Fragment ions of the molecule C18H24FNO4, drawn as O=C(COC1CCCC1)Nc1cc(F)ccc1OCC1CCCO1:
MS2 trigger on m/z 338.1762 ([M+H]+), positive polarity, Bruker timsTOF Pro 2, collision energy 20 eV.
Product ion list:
minor, <5%:
128.0513 [C6H7FNO+],222.0935 [C12H13FNO2+]
moderate, 5-30%:
140.0513 [C7H7FNO+],212.1090 [C11H15FNO2+],224.1091 [C12H15FNO2+],338.1779 [C18H25FNO4+]
major, >30%:
85.0656 [C5H9O+],186.0570 [C8H9FNO3+],270.1142 [C13H17FNO4+]
